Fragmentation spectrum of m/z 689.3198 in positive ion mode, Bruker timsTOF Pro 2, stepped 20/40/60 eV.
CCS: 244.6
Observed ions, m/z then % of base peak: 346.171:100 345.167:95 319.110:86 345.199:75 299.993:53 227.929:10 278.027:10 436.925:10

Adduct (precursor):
[2M+H]+
Write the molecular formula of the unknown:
C19H24N2O2S
Write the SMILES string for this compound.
CN(C)C(=O)C1CCCN1C(=O)CCCc1csc2ccccc12
